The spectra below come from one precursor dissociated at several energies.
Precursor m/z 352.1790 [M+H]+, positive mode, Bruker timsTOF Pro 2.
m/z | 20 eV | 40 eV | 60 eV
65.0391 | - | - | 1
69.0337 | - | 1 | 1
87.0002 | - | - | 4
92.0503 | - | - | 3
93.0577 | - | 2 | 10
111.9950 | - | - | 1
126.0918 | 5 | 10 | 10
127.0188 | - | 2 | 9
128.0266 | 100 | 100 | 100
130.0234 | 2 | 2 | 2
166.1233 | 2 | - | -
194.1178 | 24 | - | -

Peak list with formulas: 194.1178 C11H16NO2+, 128.0266 C6H7ClN+, 126.0918 C7H12NO+
Provide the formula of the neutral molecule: C18H26ClN3O2
Proposed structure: CN(Cc1cc(Cl)cn1C)C(=O)C1CCC(NC(=O)C2CC2)CC1
